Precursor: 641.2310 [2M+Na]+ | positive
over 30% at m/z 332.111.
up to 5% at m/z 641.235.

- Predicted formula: C15H19NO6
- What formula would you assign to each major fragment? 332.111 C15H19NNaO6+
- Instrument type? Bruker timsTOF Pro 2
- Energy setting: 20 eV
- CCS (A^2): 232.7
